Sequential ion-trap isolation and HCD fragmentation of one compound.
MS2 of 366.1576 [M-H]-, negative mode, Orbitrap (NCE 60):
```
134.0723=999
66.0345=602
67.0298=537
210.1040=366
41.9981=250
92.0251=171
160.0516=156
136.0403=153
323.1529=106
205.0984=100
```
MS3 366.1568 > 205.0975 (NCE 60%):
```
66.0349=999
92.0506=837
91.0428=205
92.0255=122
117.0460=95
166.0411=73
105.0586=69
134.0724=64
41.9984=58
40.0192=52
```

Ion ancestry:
C19H20N5O3- -(C8H7N3O)-> C11H13N2O2-
- Identify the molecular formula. C19H21N5O3
- Give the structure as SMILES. Nc1nc(C2CC2)ncc1C(=O)Nc1cccc(C(=O)N2CCOCC2)c1
- Which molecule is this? 4-amino-2-cyclopropyl-N-[3-(morpholine-4-carbonyl)phenyl]pyrimidine-5-carboxamide
